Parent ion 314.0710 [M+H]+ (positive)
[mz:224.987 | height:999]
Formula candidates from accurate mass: C7H16F4N3O2PS (+0.1 ppm), C15H17Cl2NO2 (+0.3 ppm), C12H16N3O3PS (-4.1 ppm); 30 CHNOPSFCl formulas within 5 ppm. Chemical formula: C15H17Cl2NO2. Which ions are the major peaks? 224.987 C11H7Cl2O+. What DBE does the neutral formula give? 7. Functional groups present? alcohol; secondary amine; benzene ring; furan; aryl chloride. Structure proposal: CC(C)(CO)NCc1ccc(-c2ccc(Cl)cc2Cl)o1. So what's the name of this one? 2-({[5-(2,4-dichlorophenyl)furan-2-yl]methyl}amino)-2-methylpropan-1-ol. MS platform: Orbitrap ID-X. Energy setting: NCE 20%.
